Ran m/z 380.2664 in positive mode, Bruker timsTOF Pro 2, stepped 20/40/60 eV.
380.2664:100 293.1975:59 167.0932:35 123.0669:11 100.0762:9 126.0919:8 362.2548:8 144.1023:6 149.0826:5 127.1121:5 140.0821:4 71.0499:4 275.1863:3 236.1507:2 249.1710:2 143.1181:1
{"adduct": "[M+H]+", "formula": "C19H33N5O3", "groups": "alcohol, tertiary amine, morpholine, pyrimidine", "smiles": "CC(C)C1OCCCC1Nc1cc(NCC(O)CN2CCOCC2)ncn1"}
